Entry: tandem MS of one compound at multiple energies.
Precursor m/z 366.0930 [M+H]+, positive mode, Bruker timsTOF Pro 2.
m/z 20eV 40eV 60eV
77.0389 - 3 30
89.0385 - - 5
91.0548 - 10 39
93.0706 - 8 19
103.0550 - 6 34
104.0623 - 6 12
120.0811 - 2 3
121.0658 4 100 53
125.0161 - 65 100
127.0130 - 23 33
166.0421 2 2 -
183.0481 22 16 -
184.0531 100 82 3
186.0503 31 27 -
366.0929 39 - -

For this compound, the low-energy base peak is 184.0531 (C9H11ClNO+) and the high-energy base peak is 125.0161 (C7H6Cl+).
Annotate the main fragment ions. 184.0531 C9H11ClNO+; 183.0481 C9H11O2S+; 125.0161 C7H6Cl+; 121.0658 C8H9O+; 104.0623 C8H8+; 103.0550 C8H7+; 93.0706 C7H9+; 91.0548 C7H7+
Assigned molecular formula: C18H20ClNO3S
Molecular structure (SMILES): CC(c1ccc(S(C)(=O)=O)cc1)N(C)C(=O)Cc1ccccc1Cl
Compound: 2-(2-chlorophenyl)-N-[1-(4-methanesulfonylphenyl)ethyl]-N-methylacetamide
